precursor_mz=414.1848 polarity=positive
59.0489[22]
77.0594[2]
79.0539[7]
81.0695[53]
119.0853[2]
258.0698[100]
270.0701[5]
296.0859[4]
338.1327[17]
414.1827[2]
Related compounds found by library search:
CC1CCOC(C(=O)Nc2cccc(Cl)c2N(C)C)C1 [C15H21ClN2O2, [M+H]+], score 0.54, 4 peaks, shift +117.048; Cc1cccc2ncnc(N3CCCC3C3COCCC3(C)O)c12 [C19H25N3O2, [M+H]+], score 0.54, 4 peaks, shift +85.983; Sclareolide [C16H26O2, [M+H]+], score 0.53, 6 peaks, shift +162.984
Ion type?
[M+H]+
Molecular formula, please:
C22H27N3O3S
Can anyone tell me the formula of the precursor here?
C22H28N3O3S+
Which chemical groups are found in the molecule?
methoxy, benzene ring, pyridine, thiazole
Top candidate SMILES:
COCCOC1CCC(Nc2cc(=O)n(C)c3ccc(-c4cncs4)cc23)CC1
Can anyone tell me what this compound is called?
CD38 inhibitor 1
MS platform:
Orbitrap ID-X
Energy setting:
NCE 45%
